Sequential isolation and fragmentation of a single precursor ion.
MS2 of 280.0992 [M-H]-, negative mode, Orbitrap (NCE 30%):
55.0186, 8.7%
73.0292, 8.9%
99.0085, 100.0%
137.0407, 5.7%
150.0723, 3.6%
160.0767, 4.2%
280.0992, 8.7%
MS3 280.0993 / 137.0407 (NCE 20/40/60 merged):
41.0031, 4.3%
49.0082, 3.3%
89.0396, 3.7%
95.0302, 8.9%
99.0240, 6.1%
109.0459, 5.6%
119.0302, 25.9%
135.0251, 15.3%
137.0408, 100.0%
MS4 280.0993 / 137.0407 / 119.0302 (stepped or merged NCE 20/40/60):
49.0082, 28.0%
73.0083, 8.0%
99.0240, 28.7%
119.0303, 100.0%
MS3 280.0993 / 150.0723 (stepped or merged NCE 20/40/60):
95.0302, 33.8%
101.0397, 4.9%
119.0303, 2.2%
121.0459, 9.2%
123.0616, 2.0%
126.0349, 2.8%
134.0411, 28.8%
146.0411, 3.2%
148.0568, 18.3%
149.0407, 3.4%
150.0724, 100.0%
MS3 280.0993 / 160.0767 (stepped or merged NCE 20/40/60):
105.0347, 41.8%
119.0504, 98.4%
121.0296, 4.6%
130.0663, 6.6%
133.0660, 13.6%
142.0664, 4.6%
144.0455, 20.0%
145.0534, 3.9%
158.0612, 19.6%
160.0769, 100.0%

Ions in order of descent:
C14H15FNO4-, minus C6H9NO3 gives C8H6FO-, minus H2O gives C8H4F-
C14H15FNO4-, minus C5H6O4 gives C9H9FN-
C14H15FNO4-, minus C4H5FO3 gives C10H10NO-
{"formula": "C14H16FNO4", "smiles": "O=C(O)CCC(=O)N1CCOC(c2ccc(F)cc2)C1"}
